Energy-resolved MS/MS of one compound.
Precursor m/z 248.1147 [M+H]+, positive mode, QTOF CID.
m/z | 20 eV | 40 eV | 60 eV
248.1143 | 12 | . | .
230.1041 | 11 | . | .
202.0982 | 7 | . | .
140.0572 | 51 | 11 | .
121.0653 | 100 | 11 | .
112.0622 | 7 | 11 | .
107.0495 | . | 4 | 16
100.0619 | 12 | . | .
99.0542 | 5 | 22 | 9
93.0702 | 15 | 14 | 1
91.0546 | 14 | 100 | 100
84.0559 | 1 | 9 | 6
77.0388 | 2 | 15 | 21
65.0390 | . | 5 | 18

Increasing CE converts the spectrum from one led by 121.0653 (C8H9O+) to one led by 91.0546 (C7H7+).
Q: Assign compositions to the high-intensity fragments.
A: 230.1041 C11H12N5O+; 140.0572 C4H6N5O+; 121.0653 C8H9O+; 112.0622 C3H6N5+; 107.0495 C7H7O+; 100.0619 C2H6N5+; 93.0702 C7H9+; 91.0546 C7H7+
Q: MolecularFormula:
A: C11H13N5O2
Q: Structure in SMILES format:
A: Cc1ccc(OCC(=O)Nc2nnn(C)n2)cc1
